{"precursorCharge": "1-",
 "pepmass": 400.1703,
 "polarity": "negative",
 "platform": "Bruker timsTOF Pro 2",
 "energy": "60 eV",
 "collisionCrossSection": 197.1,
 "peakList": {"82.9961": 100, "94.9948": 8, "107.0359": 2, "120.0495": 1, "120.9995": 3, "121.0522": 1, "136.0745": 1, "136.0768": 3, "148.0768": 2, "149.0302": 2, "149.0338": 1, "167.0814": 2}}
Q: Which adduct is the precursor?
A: [M-H]-
Q: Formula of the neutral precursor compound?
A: C21H27N3O3S
Q: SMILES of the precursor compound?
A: COc1cccc(N2CCN(C(=O)C(NC(=O)c3cccs3)C(C)C)CC2)c1
